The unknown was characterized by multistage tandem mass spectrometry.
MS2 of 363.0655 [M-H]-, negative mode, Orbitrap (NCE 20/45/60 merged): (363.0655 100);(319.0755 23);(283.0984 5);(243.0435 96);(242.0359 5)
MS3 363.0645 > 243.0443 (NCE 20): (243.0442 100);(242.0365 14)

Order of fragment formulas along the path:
C19H12ClN4O2- -(C7H4O2)-> C12H8ClN4-
Molecular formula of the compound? C19H13ClN4O2. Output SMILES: O=C(O)c1cccc(Nc2c(-c3cccc(Cl)c3)nc3cnccn23)c1.
